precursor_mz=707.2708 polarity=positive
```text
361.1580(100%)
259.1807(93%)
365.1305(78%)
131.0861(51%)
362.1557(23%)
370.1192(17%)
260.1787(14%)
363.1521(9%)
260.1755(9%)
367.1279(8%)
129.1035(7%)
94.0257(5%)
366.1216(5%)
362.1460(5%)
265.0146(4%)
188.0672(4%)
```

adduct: [2M+Na]+
formula: C19H22N2O2S
rdbe: 10
smiles: CNC(=O)c1ccc(CN(C)C(=O)c2cc3c(s2)CCCC3)cc1
instrument: Bruker timsTOF Pro 2
collision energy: 60 eV
ccs: 260.7
